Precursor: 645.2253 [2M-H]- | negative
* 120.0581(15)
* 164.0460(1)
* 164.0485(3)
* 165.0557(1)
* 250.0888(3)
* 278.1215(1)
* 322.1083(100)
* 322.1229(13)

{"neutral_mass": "323.1158", "formula": "C19H17NO4", "fragments": "322.1083 C19H16NO4-; 120.0581 C8H8O-", "smiles": "O=C(O)CCc1ccc(OCc2coc(-c3ccccc3)n2)cc1", "instrument": "Bruker timsTOF Pro 2", "collision_energy": "stepped 20/40/60 eV", "ccs": "243.0"}
